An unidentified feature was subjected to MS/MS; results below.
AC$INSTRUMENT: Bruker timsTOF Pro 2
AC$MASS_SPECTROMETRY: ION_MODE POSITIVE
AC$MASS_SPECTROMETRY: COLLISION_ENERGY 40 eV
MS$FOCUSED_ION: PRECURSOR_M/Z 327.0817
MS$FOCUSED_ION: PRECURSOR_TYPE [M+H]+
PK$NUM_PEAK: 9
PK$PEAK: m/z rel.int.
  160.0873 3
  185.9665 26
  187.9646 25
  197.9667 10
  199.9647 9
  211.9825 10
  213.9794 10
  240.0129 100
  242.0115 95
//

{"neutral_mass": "326.0742", "precursor_ion": "C13H20BrN4O+", "fragments": "240.0129 C9H11BrN3+, 211.9825 C7H7BrN3+, 197.9667 C6H5BrN3+, 185.9665 C5H5BrN3+", "neutral_losses": "C4H9NO (morpholine) to 240.0129", "formula": "C13H19BrN4O", "rdbe": "6", "groups": "tertiary amine, aniline nitrogen, morpholine, pyrrolidine, pyrimidine, aryl bromide", "smiles": "Brc1cncnc1N1CCCC1CN1CCOCC1"}
